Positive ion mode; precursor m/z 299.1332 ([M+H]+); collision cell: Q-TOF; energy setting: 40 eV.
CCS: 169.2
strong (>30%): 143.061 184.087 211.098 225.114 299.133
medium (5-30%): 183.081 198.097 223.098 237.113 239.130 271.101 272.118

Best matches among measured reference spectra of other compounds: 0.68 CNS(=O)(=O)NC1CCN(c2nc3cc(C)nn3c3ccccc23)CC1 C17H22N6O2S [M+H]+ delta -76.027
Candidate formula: C16H18N4S
Looking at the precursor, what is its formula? C16H19N4S+
Proposed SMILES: Cc1cc2nc(N3CCCSCC3)c3ccccc3n2n1
